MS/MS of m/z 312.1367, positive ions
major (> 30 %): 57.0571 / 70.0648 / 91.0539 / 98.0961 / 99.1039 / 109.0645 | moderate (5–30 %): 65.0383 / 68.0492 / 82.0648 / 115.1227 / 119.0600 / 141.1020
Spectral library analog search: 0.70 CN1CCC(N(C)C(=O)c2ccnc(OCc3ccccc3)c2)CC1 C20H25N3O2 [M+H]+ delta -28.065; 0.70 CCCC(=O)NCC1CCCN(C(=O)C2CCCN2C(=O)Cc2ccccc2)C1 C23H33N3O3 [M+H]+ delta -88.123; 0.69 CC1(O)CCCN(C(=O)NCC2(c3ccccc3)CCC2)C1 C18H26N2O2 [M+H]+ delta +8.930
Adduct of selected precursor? [M+H]+
Neutral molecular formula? C14H21N3O3S
Identify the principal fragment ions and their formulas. 141.1020 C7H13N2O+; 115.1227 C6H15N2+; 99.1039 C6H13N+; 98.0961 C6H12N+; 91.0539 C7H7+; 70.0648 C4H8N+; 68.0492 C4H6N+; 57.0571 C3H7N+
Which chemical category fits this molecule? Benzenesulfonamides
Detected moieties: sulfonamide; urea; benzene ring
Elucidated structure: Cc1ccc(S(=O)(=O)NC(=O)NN2CCCCCC2)cc1
Annotated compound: tolazamide
MS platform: Orbitrap ID-X
CE: NCE 60%
